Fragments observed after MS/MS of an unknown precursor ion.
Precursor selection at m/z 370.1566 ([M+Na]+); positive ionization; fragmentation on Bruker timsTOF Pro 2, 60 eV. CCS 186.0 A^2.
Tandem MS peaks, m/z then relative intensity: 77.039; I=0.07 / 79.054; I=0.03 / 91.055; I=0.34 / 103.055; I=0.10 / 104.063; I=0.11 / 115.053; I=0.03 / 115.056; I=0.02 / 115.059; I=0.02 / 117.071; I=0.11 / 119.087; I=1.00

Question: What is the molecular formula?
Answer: C18H25N3O2S
Question: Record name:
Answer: 4-cyclohexyl-3-[(3,5-dimethylphenyl)methanesulfonyl]-5-methyl-4H-1,2,4-triazole
Question: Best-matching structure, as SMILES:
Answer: Cc1cc(C)cc(CS(=O)(=O)c2nnc(C)n2C2CCCCC2)c1
